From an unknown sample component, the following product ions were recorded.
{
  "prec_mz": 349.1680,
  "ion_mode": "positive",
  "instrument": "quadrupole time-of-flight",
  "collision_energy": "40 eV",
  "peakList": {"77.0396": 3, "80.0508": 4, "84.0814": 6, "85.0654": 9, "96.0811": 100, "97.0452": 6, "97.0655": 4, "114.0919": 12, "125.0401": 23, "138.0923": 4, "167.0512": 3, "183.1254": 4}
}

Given [M+H]+, one obtains M = 349.1680 - 1.0073 = 348.1607 Da.
Candidates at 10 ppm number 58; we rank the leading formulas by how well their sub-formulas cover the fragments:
C14H22F2N4O4 -0.5 ppm, 100%
C10H21FN10OS +0.8 ppm, 100%
C15H26FN2O4P -2.0 ppm, 100%
C17H21FN4O3 +2.7 ppm, 100%
Candidates C17H21FN4O3 and C14H22F2N4O4 share identical fragment coverage; final call C17H21FN4O3 (+2.7 ppm, RDBE 9).
Fragment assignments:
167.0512 C9H8FO2+, loss of C8H14N4O
125.0401 C7H6FO+, loss of C10H16N4O2
114.0919 C6H12NO+, loss of C11H10FN3O2
97.0655 C6H9O+, loss of C11H13FN4O2
97.0452 C6H6F+, loss of C11H16N4O3
96.0811 C6H10N+, loss of C11H12FN3O3
85.0654 C5H9O+, loss of C12H13FN4O2
84.0814 C5H10N+, loss of C12H12FN3O3; tetrahydropyridinium (piperidine type)
Fragment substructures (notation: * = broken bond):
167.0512 *C(=O)CCOc1ccccc1F
125.0401 *COc1ccccc1F
114.0919 *CC1(O)CCCN(*)C1
97.0452 *c1ccccc1F
The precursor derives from 3-(2-fluorophenoxy)-1-{3-hydroxy-3-[(1H-1,2,3-triazol-1-yl)methyl]piperidin-1-yl}propan-1-one (C17H21FN4O3), SMILES C(CC(=O)N1CCCC(O)(Cn2ccnn2)C1)Oc1ccccc1F.
